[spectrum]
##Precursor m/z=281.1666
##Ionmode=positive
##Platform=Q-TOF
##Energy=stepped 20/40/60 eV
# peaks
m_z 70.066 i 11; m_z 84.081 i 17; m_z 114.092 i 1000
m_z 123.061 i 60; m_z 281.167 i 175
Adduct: [M+H]+
Neutral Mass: 280.1587
Precursor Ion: C15H22FN2O2+
Fragments: 123.061 C8H8F+; 114.092 C6H12NO+
Formula: C15H21FN2O2
Rdbe: 6
Groups: amide, tertiary amine, benzene ring, morpholine, aryl fluoride
Smiles: Cc1cc(CNC(=O)C(C)N2CCOCC2)ccc1F
